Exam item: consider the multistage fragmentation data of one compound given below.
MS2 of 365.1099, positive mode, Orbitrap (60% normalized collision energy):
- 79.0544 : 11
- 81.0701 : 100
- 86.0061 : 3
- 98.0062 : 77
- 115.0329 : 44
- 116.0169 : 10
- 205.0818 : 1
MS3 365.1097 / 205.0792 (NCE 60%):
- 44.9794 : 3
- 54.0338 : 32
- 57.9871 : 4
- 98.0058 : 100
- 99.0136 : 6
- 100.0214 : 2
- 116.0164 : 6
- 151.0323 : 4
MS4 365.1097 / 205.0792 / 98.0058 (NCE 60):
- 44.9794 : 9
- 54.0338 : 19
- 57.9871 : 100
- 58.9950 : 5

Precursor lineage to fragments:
C16H21N4O2S2+, minus C5H8N2O2S gives C11H13N2S+, minus C7H9N gives C4H4NS+
Adduct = [M+H]+
Formula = C16H20N4O2S2
Smiles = O=C(NCc1nccs1)C1CCC(C(=O)NCc2nccs2)CC1
